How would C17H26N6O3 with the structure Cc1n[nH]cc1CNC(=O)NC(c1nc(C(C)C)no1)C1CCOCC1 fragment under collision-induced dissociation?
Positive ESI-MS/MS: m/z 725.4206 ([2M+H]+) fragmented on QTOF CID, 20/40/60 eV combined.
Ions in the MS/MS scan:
363.2145 100 C17H27N6O3+
95.0611 57 C5H7N2+
226.1562 16 C11H20N3O2+
252.1353 8 C12H18N3O3+
114.0922 8 C6H12NO+
97.0657 3 C6H9O+
269.1633 3
Collision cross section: 267.7
